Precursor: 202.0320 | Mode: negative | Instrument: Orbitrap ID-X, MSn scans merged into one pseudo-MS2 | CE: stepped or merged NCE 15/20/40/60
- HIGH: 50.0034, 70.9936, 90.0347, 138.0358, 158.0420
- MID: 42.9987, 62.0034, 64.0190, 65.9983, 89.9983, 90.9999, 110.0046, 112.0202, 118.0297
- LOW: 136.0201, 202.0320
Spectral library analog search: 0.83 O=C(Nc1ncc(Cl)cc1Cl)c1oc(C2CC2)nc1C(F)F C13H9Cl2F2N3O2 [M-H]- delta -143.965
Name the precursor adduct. [M-H]-
Top-ranked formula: C8H7F2NO3
Which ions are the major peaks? 158.0420 C7H6F2NO-, 138.0358 C7H5FNO-, 118.0297 C7H4NO-, 112.0202 C5H3FNO-, 110.0046 C5HFNO-, 90.0347 C6H4N-, 89.9983 C5NO-, 65.9983 C3NO-
Functional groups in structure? carboxylic acid
Please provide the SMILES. O=C(O)c1oc(C2CC2)nc1C(F)F
